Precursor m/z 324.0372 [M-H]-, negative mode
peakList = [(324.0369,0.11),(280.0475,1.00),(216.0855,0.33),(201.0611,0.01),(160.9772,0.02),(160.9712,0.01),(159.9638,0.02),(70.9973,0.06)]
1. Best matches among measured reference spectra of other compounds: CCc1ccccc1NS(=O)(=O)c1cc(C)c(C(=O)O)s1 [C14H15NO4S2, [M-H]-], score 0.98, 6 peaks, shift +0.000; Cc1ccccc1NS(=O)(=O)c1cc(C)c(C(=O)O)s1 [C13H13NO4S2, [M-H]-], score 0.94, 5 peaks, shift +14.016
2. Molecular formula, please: C14H15NO4S2
3. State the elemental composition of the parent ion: C14H14NO4S2-
4. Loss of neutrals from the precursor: CO2 (carbon dioxide) to 280.0475
5. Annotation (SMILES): Cc1ccc(NS(=O)(=O)c2cc(C)c(C(=O)O)s2)c(C)c1
6. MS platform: Bruker timsTOF Pro 2
7. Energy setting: 20 eV
8. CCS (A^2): 171.9
